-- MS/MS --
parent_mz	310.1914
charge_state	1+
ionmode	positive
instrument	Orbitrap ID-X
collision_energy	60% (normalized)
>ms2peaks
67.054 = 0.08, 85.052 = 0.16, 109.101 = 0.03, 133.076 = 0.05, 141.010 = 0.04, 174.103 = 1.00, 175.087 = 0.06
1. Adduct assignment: [M+H]+
2. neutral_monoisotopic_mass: 309.1841
3. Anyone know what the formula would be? C19H23N3O
4. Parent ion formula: C19H24N3O+
5. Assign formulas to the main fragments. 174.103 C10H12N3+; 85.052 C4H7NO+; 67.054 C5H7+
6. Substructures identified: amide; benzene ring
7. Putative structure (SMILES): Cc1nc2ccc(NC(=O)CC3CC4CCC3C4)cc2nc1C
